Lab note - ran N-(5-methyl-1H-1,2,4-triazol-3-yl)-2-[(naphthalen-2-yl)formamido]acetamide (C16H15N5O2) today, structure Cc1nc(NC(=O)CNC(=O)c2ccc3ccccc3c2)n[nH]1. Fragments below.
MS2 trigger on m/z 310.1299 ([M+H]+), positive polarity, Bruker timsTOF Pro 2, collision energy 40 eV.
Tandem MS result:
m/e,relative abundance
99.0670,43
111.0672,4
127.0547,62
155.0496,100
